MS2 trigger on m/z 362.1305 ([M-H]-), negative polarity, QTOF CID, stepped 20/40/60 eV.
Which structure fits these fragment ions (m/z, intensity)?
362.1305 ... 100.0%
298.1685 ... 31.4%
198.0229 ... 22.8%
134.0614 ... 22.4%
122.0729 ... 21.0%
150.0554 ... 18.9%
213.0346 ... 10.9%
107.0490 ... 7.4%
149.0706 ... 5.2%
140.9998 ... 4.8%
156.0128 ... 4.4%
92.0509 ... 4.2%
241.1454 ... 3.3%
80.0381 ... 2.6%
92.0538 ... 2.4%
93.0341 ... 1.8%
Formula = C16H21N5O3S
Groups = amide, tertiary amine, sulfonamide, benzene ring, piperazine, imidazole
Smiles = CNC(=O)c1ccc(S(=O)(=O)N2CCN(C)C(c3ncc[nH]3)C2)cc1
Name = 4-{[3-(1H-imidazol-2-yl)-4-methylpiperazin-1-yl]sulfonyl}-N-methylbenzamide
